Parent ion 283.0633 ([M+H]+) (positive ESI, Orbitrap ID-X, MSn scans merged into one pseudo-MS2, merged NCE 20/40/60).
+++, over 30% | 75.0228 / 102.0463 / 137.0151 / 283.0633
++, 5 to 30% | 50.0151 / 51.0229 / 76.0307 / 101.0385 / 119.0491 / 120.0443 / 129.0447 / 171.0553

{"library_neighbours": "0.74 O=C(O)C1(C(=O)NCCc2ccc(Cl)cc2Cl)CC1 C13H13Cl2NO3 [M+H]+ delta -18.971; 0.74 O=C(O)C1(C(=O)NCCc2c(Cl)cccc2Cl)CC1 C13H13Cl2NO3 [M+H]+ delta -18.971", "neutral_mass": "282.0560", "formula": "C16H11ClN2O", "precursor_ion": "C16H12ClN2O+", "fragments": "171.0553 C10H7N2O+; 76.0307 C6H4+; 75.0228 C6H3+", "groups": "phenol; benzene ring; pyrimidine; aryl chloride", "smiles": "c1(O)ccc(-c2nccc(-c3ccc(Cl)cc3)n2)cc1"}
